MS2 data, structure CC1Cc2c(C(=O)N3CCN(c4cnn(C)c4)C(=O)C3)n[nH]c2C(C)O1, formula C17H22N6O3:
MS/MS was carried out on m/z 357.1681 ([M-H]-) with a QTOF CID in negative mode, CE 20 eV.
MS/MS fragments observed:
strong (>30%): 274.131 [C13H16N5O2-] 357.169 [C17H21N6O3-]
medium (5-30%): 179.057 [C7H7N4O2-] 205.073 [C9H9N4O2-] 234.125 [C12H16N3O2-]
weak (<5%): 313.143 [C15H17N6O2-]
Ion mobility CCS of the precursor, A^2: 195.6
